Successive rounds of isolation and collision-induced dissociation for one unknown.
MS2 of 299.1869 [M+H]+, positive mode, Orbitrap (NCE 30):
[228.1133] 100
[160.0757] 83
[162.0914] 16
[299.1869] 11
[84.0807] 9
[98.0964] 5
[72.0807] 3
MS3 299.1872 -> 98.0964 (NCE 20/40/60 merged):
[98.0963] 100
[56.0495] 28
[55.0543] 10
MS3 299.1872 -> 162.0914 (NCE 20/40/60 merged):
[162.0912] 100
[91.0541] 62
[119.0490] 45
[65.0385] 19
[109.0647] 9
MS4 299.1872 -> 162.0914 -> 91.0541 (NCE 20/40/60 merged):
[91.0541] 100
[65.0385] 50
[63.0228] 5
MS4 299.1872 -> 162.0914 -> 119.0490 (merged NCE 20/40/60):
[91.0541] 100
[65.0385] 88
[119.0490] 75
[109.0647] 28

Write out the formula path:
C17H23N4O+ -(C11H11N3O)-> C6H12N+
C17H23N4O+ -(C7H11N3)-> C10H12NO+ -(C3H5NO)-> C7H7+
C17H23N4O+ -(C7H11N3)-> C10H12NO+ -(C2H5N)-> C8H7O+
{"formula": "C17H22N4O", "smiles": "O=C(NCCN1CCCC1)c1cccc(Cn2ccnc2)c1"}
